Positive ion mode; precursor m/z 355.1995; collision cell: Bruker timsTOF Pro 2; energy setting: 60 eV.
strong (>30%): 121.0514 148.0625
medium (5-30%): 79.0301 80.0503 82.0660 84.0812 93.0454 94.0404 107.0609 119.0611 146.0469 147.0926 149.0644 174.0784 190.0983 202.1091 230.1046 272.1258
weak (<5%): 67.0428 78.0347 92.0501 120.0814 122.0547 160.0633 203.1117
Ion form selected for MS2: [M+H]+. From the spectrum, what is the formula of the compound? C17H22N8O. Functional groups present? primary amine, piperidine. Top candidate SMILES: NC1(c2noc(C3CCN(c4ccc5nncn5n4)CC3)n2)CCCC1.
